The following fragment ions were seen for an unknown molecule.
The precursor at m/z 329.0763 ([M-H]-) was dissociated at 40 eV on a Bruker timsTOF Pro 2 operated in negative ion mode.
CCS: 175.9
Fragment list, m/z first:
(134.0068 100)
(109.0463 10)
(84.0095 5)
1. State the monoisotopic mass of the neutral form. 330.0838
2. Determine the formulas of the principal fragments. 134.0068 C7H4NS-; 109.0463 C7H6F-; 84.0095 C3H2NO2-
3. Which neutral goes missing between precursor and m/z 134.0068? C10H10FNO2
4. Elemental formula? C17H15FN2O2S
5. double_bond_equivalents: 11
6. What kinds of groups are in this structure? amide, alcohol, benzene ring, aryl fluoride
7. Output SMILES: c1cccc2nsc(C(=O)NC(CO)Cc3cccc(F)c3)c12
